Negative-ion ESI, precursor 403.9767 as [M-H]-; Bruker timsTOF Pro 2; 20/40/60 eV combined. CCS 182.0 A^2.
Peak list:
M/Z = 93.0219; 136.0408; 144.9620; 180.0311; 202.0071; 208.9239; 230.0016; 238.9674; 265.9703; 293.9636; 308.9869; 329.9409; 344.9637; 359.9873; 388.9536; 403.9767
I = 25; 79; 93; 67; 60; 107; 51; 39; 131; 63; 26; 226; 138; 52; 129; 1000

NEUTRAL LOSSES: CH3 (a methyl radical) to 388.9536, C3H6O2 (C3H6O2 (methyl acetate or propionic acid)) to 329.9409
FORMULA: C15H13Cl2NO6S
RDBE: 9
SMILES: COc1cc(C(=O)O)cc(NS(=O)(=O)c2cc(Cl)ccc2Cl)c1OC
NAME: 3-(2,5-dichlorobenzenesulfonamido)-4,5-dimethoxybenzoic acid
